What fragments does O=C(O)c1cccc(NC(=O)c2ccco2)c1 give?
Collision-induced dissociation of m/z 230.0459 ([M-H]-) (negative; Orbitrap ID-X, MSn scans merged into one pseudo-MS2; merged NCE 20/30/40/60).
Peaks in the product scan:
41.0030/0.17 41.9982/0.23(CNO-) 49.0081/0.22(C4H-) 67.0187/0.78(C4H3O-) 74.0245/0.05 92.0504/0.16(C6H6N-) 110.0243/0.08(C5H4NO2-) 118.0296/0.03(C7H4NO-) 162.0191/0.04(C8H4NO3-) 186.0554/1.00(C11H8NO2-) 230.0450/0.26(C12H8NO4-)
